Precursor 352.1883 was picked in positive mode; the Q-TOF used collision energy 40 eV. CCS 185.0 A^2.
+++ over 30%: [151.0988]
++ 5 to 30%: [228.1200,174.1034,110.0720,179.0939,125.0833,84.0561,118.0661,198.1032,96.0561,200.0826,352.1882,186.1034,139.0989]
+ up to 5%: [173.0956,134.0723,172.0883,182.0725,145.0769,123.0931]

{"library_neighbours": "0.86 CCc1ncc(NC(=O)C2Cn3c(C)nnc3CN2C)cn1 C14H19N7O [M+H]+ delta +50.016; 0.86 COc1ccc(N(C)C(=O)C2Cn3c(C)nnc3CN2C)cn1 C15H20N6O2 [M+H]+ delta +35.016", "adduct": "[M+H]+", "formula": "C18H21N7O", "smiles": "Cc1nnc2n1CC(C(=O)Nc1cnn(C)c1-c1ccccc1)N(C)C2"}
